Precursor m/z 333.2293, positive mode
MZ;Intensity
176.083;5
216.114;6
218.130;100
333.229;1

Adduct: [M+H]+. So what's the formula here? C18H28N4O2. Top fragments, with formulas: 218.130 C12H16N3O+; 216.114 C12H14N3O+; 176.083 C9H10N3O+. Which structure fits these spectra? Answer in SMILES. C1CN(C(=O)NCc2cc(C)nc(N3CCCC3)c2)C(C)(C)C1O. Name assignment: 3-hydroxy-2,2-dimethyl-N-{[2-methyl-6-(pyrrolidin-1-yl)pyridin-4-yl]methyl}pyrrolidine-1-carboxamide. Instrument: Bruker timsTOF Pro 2. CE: 40 eV. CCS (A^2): 188.9.
